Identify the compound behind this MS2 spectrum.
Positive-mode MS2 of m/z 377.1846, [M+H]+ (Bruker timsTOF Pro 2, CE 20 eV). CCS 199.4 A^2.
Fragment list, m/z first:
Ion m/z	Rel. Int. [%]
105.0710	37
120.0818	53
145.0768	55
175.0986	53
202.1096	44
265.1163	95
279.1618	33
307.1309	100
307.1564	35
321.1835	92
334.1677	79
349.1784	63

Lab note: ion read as [M+H]+, so M = 377.1846 - 1.0073 = 376.1773 Da.
Candidates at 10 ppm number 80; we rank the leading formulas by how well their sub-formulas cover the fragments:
C19H20N8O +3.5 ppm, 87%
C16H21FN8O2 +0.5 ppm, 86%
C21H23F3N2O +2.9 ppm, 86%
C18H24F4N2O2 -0.2 ppm, 74%
Of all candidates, C19H20N8O explains the product ions best (+3.5 ppm, RDBE 14).
Fragment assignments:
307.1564 C18H19N4O+, loss of CH2N4
279.1618 C17H19N4+, loss of C2H2N4O
175.0986 C9H11N4+, loss of C10H10N4O
145.0768 C9H9N2+, loss of C10H12N6O
120.0818 C8H10N+, loss of C11H11N7O
105.0710 C8H9+, loss of C11H12N8O
Which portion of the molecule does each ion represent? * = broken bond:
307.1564 *C(Cc1ccccc1)C(=O)Nc1cnc2c(cnn2C(C)C)c1
175.0986 *Nc1cnc2c(cnn2C(C)C)c1
105.0710 *C(*)Cc1ccccc1
Identified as CC(C)n1ncc2cc(NC(=O)C(Cc3ccccc3)n3cnnn3)cnc21 (molecular formula C19H20N8O).
